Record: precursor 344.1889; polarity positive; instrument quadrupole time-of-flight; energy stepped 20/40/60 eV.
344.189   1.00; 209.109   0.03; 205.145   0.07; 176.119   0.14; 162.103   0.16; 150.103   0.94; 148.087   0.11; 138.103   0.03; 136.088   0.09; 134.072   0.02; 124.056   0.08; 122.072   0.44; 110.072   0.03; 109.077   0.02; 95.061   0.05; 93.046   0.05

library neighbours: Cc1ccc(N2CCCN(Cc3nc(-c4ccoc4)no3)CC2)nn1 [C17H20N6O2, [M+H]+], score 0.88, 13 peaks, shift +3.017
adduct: [M+H]+
candidate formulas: C18H22FN5O (+2.3 ppm), C14H30FNO5S (-3.6 ppm), C21H21N5 (+5.6 ppm), C16H32Cl2FNO (-8.4 ppm); 36 CHNOPSFCl formulas within 10 ppm
formula: C18H22FN5O
fragments: 176.119 C10H14N3+, 162.103 C9H12N3+, 150.103 C8H12N3+, 148.087 C8H10N3+, 122.072 C6H8N3+
groups: amide; tertiary amine; benzene ring; aryl fluoride
smiles: Cc1ccc(N2CCCN(CC(=O)Nc3cccc(F)c3)CC2)nn1
